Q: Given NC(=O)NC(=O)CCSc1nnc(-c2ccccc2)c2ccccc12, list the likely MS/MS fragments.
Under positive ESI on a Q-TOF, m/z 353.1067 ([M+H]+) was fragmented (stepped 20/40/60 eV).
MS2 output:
- INTENSE [over 30%]: 239.0648 [C14H11N2S+]
- MODERATE [5 to 30%]: 129.0454 [C8H5N2+] 146.0066 [C8H4NS+] 205.0768 [C14H9N2+] 207.0923 [C14H11N2+] 293.0751 [C17H13N2OS+] 336.0806 [C18H14N3O2S+]
- FAINT [up to 5%]: 77.0396 [C6H5+]
